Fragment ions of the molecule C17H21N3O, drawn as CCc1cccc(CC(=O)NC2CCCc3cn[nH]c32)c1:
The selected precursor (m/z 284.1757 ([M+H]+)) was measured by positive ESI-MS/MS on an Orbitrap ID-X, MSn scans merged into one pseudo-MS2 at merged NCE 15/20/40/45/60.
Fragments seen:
81.0446; 7 <C4H5N2+>
91.0541; 9 <C7H7+>
94.0650; 19 <C6H8N+>
95.0490; 10 <C6H7O+>
115.0542; 8 <C9H7+>
117.0697; 9 <C9H9+>
121.0759; 100 <C7H9N2+>
284.1760; 12 <C17H22N3O+>
